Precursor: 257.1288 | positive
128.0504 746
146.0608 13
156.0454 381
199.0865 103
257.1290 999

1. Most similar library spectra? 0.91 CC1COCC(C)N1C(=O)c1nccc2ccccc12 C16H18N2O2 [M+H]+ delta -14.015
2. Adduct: [M+H]+
3. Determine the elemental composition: C15H16N2O2
4. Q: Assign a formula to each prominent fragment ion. 199.0865 C12H11N2O+, 156.0454 C10H6NO+, 128.0504 C9H6N+
5. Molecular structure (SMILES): CC1COCCN1C(=O)c1nccc2ccccc12
6. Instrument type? Bruker timsTOF Pro 2
7. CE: 20 eV
8. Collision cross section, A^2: 157.1
